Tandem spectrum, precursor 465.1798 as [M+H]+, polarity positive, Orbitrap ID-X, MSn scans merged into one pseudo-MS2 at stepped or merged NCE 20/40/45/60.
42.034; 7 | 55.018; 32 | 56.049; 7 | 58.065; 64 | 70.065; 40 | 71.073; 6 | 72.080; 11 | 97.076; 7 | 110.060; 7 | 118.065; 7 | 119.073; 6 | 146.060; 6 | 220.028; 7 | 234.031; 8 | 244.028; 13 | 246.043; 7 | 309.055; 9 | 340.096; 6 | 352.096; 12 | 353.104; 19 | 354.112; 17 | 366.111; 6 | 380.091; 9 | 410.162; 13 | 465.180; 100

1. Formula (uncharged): C24H25ClN6O2
2. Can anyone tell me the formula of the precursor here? C24H26ClN6O2+
3. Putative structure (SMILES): C=CC(=O)Nc1cccc(Oc2nc(Nc3ccc(N4CCN(C)CC4)cc3)ncc2Cl)c1
